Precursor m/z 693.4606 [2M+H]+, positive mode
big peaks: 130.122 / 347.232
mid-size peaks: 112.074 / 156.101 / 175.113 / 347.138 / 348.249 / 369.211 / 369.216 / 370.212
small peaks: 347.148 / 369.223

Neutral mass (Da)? 346.2256
Predicted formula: C20H30N2O3
Resolved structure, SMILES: CCOCC1CCN(C(=O)NCC2CCCc3cc(OC)ccc32)C1
MS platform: Bruker timsTOF Pro 2
Collision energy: 40 eV
Collision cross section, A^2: 271.9
